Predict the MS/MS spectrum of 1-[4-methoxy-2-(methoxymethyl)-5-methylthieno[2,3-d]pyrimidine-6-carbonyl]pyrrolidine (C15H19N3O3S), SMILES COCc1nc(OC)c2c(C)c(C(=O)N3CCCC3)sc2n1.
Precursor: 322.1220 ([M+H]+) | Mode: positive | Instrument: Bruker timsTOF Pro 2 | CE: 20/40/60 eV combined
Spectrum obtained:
> 30 %:
193.044, 290.096, 322.122
5–30 %:
136.023, 149.018, 152.017, 163.033, 177.012, 195.042, 220.031, 262.101
≤ 5 %:
119.061, 122.007, 123.015, 124.022, 165.048, 189.012, 191.027, 192.035
